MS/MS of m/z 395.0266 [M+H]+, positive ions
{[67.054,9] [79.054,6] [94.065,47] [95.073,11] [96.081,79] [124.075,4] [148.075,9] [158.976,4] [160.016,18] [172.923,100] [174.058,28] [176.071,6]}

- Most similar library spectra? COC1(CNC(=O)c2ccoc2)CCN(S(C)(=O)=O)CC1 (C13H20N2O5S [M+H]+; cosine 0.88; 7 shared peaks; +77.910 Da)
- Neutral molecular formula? C13H19BrN2O5S
- Which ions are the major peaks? 174.058 C7H12NO2S+; 172.923 C5H2BrO2+; 160.016 C9H4O3+; 148.075 C9H10NO+; 96.081 C6H10N+; 95.073 C6H9N+; 94.065 C6H8N+; 67.054 C5H7+
- Can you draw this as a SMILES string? COC1(CNC(=O)c2ccc(Br)o2)CCN(S(C)(=O)=O)CC1
- Instrument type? Orbitrap ID-X
- Collision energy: NCE 60
